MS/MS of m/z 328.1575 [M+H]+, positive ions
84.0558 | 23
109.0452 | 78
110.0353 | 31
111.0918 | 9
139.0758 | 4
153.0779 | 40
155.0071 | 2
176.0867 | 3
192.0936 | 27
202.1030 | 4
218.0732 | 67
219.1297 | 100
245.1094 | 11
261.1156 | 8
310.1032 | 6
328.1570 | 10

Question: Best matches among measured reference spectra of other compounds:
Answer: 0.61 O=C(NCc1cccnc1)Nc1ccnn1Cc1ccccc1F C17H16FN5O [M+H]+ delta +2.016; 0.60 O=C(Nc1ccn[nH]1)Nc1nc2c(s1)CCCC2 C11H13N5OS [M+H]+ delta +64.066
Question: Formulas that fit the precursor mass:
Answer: C17H18FN5O (+2.1 ppm), C12H24F2N3O3P (-6.5 ppm), C13H27Cl2N3O2 (+6.7 ppm), C12H21N7O2S (+7.6 ppm), C19H21NO4 (+9.7 ppm); 35 CHNOPSFCl formulas within 10 ppm
Question: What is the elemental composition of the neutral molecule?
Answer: C17H18FN5O
Question: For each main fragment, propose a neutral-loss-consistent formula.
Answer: 261.1156 C13H14FN4O+, 218.0732 C11H9FN3O+, 192.0936 C10H11FN3+, 153.0779 C6H9N4O+, 111.0918 C6H11N2+, 110.0353 C4H4N3O+, 109.0452 C7H6F+, 84.0558 C3H6N3+
Question: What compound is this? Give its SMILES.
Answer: O=C(NCCn1cccc1)Nc1ccnn1Cc1ccc(F)cc1
Question: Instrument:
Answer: Bruker timsTOF Pro 2
Question: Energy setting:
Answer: 20 eV
Question: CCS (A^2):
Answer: 176.8
